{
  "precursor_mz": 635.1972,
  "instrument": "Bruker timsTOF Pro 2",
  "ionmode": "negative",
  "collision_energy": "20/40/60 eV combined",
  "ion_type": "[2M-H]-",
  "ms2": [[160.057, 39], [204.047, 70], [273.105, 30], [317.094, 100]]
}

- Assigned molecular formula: C16H15FN2O4
- Unsaturation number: 10
- In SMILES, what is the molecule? Cc1nc2cc(F)ccc2cc1C(=O)N1CCOCC1C(=O)O
